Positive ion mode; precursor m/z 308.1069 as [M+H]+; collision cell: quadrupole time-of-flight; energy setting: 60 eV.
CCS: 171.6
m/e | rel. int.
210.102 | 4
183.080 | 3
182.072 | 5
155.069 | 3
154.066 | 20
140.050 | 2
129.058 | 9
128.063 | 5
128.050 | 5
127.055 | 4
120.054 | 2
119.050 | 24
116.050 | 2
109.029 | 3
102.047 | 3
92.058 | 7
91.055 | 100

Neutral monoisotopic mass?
307.0991
Write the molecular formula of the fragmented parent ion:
C14H18N3O3S+
Top-ranked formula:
C14H17N3O3S
Assigned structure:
Cc1ccccc1C(=O)Nc1ccn(CCS(C)(=O)=O)n1
